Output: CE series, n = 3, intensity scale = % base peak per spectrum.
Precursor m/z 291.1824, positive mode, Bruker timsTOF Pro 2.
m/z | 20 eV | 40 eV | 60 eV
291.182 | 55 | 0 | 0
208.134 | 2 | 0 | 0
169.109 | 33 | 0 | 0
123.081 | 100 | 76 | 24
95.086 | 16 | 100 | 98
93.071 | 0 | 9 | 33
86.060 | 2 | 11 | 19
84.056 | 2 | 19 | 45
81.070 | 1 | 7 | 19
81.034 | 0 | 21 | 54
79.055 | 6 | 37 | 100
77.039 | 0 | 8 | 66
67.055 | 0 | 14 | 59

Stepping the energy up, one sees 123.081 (C8H11O+) lose its lead to 79.055 (C6H7+).
{"adduct": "[M+H]+", "formula": "C15H22N4O2", "smiles": "Cn1ncnc1C1COCCN1C(=O)C1C2CCCCC21"}
